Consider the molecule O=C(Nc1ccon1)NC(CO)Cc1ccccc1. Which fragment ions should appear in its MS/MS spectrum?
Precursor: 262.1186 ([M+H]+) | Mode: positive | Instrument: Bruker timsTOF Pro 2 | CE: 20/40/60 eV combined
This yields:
85.0399 <58> C3H5N2O+
91.0549 <100> C7H7+
105.0704 <6> C8H9+
111.0195 <15> C4H3N2O2+
115.0550 <16> C9H7+
117.0705 <74> C9H9+
128.0458 <18> C4H6N3O2+
134.0969 <13> C9H12N+
152.1074 <31> C9H14NO+
244.1091 <27> C13H14N3O2+
262.1188 <9> C13H16N3O3+
